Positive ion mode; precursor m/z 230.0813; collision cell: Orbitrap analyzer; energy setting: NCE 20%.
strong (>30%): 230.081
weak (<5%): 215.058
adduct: [M+H]+
neutral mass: 229.0739
precursor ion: C13H12NO3+
fragments: 215.058 C12H9NO3+
neutral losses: CH3 (a methyl radical) to 215.058
formula: C13H11NO3
rdbe: 9
class: Organoheterocyclic compounds > Quinolines and derivatives > Furanoquinolines
groups: methoxy; benzene ring; pyridine; furan
smiles: COc1ccc2nc3occc3c(OC)c2c1
name: Pteleine
reported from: Vepris nobilis, Melicope semecarpifolia, Drummondita calida, Melicope triphylla
